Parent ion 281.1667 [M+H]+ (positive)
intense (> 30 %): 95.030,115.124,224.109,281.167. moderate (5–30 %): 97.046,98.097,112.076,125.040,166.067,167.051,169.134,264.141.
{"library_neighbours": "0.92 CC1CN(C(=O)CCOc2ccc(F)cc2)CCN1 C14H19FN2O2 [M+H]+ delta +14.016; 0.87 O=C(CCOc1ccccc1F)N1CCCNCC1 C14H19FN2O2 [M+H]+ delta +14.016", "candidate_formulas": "C17H25ClO (+0.1 ppm), C12H22F2N2O3 (-1.5 ppm), C15H21FN2O2 (+2.6 ppm), C13H26FO3P (-3.3 ppm), C12H25FN2O2S (-9.5 ppm); 13 CHNOPSFCl formulas within 10 ppm", "formula": "C15H21FN2O2", "fragments": "224.109 C12H15FNO2+; 169.134 C9H17N2O+; 125.040 C7H6FO+; 115.124 C6H15N2+; 95.030 C6H4F+", "smiles": "CC1CN(C(=O)CCOc2ccc(F)cc2)CC(C)N1", "instrument": "Bruker timsTOF Pro 2", "collision_energy": "20/40/60 eV combined", "ccs": "163.7"}
